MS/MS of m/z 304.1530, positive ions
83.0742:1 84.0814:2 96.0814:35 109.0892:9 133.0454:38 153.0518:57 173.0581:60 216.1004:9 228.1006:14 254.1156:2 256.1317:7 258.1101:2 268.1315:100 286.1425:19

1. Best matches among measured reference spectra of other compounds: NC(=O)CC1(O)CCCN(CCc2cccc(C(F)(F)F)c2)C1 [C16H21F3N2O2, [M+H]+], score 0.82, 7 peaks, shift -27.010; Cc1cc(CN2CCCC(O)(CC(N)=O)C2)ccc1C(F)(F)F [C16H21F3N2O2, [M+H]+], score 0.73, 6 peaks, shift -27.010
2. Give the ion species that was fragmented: [M+H]+
3. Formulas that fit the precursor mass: C18H22FNS (+0.1 ppm), C15H20F3NO2 (+3.7 ppm), C8H23FN5O4P (-4.8 ppm); 25 CHNOPSFCl formulas within 10 ppm
4. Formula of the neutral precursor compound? C15H20F3NO2
5. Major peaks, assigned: 268.1315 C15H17F3N+; 173.0581 C9H8F3+; 96.0814 C6H10N+
6. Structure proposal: OCC1(O)CCCN(CCc2cccc(C(F)(F)F)c2)C1
7. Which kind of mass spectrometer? Bruker timsTOF Pro 2
8. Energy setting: 40 eV
